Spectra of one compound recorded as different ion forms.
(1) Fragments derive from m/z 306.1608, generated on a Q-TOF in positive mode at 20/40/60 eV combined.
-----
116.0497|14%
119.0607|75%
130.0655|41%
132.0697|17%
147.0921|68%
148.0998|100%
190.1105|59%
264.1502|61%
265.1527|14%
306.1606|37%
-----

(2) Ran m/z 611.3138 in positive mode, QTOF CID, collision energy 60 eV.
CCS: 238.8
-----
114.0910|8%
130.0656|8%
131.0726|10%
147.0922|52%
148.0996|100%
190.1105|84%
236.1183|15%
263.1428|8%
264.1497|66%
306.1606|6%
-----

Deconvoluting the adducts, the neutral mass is 305.1535 from 306.1608 as [M+H]+; 305.1533 from 611.3138 as [2M+H]+.
1. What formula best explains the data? C19H19N3O
2. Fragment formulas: from the [2M+H]+ precursor, 264.1497 C17H18N3+, 236.1183 C15H14N3+, 148.0996 C9H12N2+, 147.0922 C9H11N2+, 131.0726 C9H9N+
3. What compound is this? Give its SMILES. CC(=O)N1CCCN(Cc2cccc(C#N)c2)c2ccccc21
4. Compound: 3-[(5-acetyl-2,3,4,5-tetrahydro-1H-1,5-benzodiazepin-1-yl)methyl]benzonitrile
